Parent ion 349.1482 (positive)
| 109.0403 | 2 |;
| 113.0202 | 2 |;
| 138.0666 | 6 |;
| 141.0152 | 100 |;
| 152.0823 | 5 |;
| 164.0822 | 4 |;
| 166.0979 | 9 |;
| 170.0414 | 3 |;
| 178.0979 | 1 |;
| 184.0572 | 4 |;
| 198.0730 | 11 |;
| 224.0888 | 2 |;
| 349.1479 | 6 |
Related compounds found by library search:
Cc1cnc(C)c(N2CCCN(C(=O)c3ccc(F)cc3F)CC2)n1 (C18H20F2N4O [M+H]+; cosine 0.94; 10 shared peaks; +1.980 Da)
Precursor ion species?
[M+H]+
Exact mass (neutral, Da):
348.1398
Neutral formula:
C17H18F2N4O2
Interpreted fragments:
198.0730 C10H10F2NO+; 184.0572 C9H8F2NO+; 166.0979 C8H12N3O+; 164.0822 C8H10N3O+; 152.0823 C7H10N3O+; 141.0152 C7H3F2O+; 138.0666 C6H8N3O+
Proposed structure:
COc1ccnc(N2CCCN(C(=O)c3c(F)cccc3F)CC2)n1
MS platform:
Bruker timsTOF Pro 2
Collision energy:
40 eV
CCS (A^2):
169.9
